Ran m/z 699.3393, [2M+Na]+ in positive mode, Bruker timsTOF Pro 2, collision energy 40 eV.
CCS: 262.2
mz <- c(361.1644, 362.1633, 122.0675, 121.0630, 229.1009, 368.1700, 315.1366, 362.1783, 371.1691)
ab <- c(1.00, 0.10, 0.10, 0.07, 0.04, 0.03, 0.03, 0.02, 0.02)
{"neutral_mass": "338.1743", "formula": "C19H22N4O2", "smiles": "Cn1cccc1CNC(=O)c1ccc2c(c1)[nH]c(=O)n2C1CCCC1"}
